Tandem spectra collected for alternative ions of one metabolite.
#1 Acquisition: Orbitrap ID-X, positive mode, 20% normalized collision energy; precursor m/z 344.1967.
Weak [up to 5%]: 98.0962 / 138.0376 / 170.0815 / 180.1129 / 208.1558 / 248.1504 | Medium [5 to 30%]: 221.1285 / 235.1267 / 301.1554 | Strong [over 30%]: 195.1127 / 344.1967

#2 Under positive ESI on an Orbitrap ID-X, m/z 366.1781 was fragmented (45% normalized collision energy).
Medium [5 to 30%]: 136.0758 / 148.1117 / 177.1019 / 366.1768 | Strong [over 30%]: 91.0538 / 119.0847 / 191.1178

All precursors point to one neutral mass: 343.1894 from 344.1967 as [M+H]+; 343.1889 from 366.1781 as [M+Na]+.
Q: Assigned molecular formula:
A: C19H25N3O3
Q: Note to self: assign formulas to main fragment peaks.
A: from the [M+Na]+ precursor, 191.1178 C11H15N2O+, 177.1019 C10H13N2O+, 148.1117 C10H14N+, 136.0758 C8H10NO+, 91.0538 C7H7+
Q: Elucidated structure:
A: COc1ccccc1N1CCN(C(=O)c2nc(C(C)C)oc2C)CC1
Q: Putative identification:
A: 1-(2-METHOXYPHENYL)-4-[5-METHYL-2-(PROPAN-2-YL)-1,3-OXAZOLE-4-CARBONYL]PIPERAZINE
